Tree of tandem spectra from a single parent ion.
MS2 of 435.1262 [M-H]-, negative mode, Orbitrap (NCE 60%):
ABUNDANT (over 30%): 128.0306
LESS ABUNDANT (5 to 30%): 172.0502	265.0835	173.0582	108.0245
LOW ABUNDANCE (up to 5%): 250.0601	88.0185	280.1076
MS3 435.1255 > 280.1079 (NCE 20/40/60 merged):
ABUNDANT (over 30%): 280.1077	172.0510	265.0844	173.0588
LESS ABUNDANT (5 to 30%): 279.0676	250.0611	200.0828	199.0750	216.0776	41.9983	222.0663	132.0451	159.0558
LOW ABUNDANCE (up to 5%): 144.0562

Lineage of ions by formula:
C23H17F2N4O3- -(C7H3F2NO)-> C16H14N3O2-
{"formula": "C23H18F2N4O3", "smiles": "COc1ccc(-n2c(C)nc3ccc(NC(=O)Nc4cc(F)ccc4F)cc3c2=O)cc1", "name": "1-(2,5-Difluorophenyl)-3-(3-(4-methoxyphenyl)-2-methyl-4-oxo-3,4-dihydroquinazolin-6-yl)urea"}
